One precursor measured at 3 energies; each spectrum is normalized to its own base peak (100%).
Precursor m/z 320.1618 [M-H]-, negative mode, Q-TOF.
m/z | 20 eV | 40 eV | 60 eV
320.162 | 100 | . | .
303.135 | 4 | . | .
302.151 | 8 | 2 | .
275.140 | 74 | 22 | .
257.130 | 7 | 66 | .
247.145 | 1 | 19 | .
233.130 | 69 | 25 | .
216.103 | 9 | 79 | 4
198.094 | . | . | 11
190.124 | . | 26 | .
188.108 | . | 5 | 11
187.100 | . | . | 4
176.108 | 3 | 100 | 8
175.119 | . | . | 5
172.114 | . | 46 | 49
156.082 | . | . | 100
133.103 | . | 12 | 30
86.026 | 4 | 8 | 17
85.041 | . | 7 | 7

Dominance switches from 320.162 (C16H22N3O4-) to 156.082 (C11H10N-) across the collision energy range.
{"fragments": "275.140 C15H19N2O3-; 257.130 C15H17N2O2-; 247.145 C14H19N2O2-; 233.130 C13H17N2O2-; 216.103 C13H14NO2-; 198.094 C13H12NO-; 190.124 C12H16NO-; 188.108 C12H14NO-", "formula": "C16H23N3O4", "smiles": "CC(C)(C)c1ccc(C(=O)NCC(=O)NCC(O)C(N)=O)cc1"}
